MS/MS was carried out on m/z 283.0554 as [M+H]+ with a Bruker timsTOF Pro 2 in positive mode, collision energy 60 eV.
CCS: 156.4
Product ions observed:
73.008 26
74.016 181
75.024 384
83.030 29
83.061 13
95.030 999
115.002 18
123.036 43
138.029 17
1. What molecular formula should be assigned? C12H11FN2O3S
2. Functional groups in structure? sulfone; benzene ring; aryl fluoride
3. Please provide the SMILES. O=S(=O)(Cc1nc(C2CC2)no1)c1ccccc1F
